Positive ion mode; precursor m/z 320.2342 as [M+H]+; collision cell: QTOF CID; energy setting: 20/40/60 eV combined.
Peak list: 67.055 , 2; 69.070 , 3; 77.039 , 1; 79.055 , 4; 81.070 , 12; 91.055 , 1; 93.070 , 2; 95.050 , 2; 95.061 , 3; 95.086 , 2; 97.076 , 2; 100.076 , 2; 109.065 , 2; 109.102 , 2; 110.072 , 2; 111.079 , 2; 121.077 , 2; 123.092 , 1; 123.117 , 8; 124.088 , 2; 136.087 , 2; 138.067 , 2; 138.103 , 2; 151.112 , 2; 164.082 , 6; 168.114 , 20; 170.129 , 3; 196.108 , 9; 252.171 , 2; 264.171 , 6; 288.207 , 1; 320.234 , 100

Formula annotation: C18H29N3O2. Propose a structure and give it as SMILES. COCCn1nc(C)c(NC(=O)C2C(C=C(C)C)C2(C)C)c1C.
